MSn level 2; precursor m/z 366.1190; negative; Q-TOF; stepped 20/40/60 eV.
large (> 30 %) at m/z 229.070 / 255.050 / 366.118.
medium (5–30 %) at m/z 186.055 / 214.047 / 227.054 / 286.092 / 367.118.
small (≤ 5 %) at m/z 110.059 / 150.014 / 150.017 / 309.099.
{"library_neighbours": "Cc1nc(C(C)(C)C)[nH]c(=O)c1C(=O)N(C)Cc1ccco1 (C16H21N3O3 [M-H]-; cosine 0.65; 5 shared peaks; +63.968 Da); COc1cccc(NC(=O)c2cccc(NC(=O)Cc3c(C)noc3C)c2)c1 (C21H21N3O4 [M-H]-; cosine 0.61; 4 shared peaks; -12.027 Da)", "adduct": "[M-H]-", "formula": "C16H16F3N5O2", "groups": "amide, furan, pyrimidine, trifluoromethyl", "smiles": "Cc1nc2nc(C(F)(F)F)nn2c(C)c1CC(=O)N(C)Cc1ccco1"}
